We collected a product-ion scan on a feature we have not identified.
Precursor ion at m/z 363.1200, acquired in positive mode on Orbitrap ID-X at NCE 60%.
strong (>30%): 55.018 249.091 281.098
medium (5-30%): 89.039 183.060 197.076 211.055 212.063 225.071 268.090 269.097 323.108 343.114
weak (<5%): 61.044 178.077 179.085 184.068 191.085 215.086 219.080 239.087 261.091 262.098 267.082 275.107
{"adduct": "[M+H]+", "neutral_losses": "FH (hydrogen fluoride) to 343.114", "formula": "C20H17F3O3", "smiles": "O=C1CCCC2=C1C(c1ccccc1C(F)(F)F)C1=C(CCCC1=O)O2"}
